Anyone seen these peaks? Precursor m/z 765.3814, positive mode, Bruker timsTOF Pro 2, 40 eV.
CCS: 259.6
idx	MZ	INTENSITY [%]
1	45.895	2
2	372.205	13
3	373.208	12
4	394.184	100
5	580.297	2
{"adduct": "[2M+Na]+", "neutral_mass": "371.1957", "formula": "C19H25N5O3"}
